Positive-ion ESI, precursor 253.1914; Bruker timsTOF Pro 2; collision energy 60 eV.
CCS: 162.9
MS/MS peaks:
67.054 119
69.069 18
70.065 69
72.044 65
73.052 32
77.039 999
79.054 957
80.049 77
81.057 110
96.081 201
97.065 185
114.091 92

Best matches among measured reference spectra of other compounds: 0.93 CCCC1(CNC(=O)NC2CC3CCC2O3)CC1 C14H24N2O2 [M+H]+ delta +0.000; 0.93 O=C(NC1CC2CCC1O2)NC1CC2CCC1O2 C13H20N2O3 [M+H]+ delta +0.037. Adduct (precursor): [M+H]+. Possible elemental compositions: C7H24N8S (-1.3 ppm), C14H24N2O2 (+1.4 ppm), C11H25FN2O3 (-3.2 ppm), C9H25ClN6 (+4.8 ppm); 5 CHNOPSFCl formulas within 10 ppm. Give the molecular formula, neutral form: C14H24N2O2. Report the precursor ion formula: C14H25N2O2+. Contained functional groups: urea. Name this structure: 1-cycloheptyl-3-{7-oxabicyclo[2.2.1]heptan-2-yl}urea. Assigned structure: O=C(NC1CCCCCC1)NC1CC2CCC1O2.
